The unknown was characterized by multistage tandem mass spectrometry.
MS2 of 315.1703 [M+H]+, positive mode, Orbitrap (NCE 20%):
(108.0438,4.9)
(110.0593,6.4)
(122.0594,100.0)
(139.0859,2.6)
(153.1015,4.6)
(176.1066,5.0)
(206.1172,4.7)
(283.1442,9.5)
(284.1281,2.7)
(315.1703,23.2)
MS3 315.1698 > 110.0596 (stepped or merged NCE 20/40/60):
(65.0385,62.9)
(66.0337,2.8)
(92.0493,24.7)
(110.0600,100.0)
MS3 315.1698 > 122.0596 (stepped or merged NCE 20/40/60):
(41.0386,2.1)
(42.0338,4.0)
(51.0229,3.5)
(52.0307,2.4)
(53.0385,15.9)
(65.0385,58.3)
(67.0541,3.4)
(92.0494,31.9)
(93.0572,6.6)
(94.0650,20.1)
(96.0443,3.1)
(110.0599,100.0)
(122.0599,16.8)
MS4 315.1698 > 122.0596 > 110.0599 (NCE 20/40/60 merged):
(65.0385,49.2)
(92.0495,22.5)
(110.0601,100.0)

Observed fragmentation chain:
C18H23N2O3+ -(C12H15NO2)-> C6H8NO+
C18H23N2O3+ -(C11H15NO2)-> C7H8NO+ -(C)-> C6H8NO+
FORMULA: C18H22N2O3
NAME: 3-(3-METHOXYPHENYL)-N-[(2-METHOXYPYRIDIN-3-YL)METHYL]-N-METHYLPROPANAMIDE
SMILES: COc1cccc(CCC(=O)N(C)Cc2cccnc2OC)c1
